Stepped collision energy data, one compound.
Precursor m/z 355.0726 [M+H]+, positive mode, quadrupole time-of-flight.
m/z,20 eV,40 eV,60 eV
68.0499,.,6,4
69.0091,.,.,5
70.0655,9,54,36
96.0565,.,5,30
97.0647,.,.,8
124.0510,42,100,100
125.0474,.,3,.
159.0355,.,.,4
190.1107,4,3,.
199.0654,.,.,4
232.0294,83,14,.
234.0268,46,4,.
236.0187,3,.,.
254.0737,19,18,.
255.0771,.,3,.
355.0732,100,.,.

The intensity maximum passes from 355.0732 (C15H17Cl2N4O2+) at low energy to 124.0510 (C5H6N3O+) at high energy.
FRAGMENTS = 232.0294 C10H12Cl2NO+; 124.0510 C5H6N3O+; 96.0565 C4H6N3+; 70.0655 C4H8N+
FORMULA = C15H16Cl2N4O2
SMILES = Cn1ccc(NC(=O)N2CCC(Oc3ccc(Cl)c(Cl)c3)C2)n1
NAME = 3-(3,4-dichlorophenoxy)-N-(1-methyl-1H-pyrazol-3-yl)pyrrolidine-1-carboxamide
